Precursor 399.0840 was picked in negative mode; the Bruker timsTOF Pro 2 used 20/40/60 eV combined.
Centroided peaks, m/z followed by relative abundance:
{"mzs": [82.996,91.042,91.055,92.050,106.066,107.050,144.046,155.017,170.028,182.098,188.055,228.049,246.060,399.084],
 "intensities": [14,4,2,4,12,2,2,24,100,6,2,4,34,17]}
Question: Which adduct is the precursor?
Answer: [M-H]-
Question: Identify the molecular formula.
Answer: C20H20N2O3S2
Question: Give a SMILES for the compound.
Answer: Cc1ccc(S(=O)(=O)N(CC(=O)NCc2cccs2)c2ccccc2)cc1
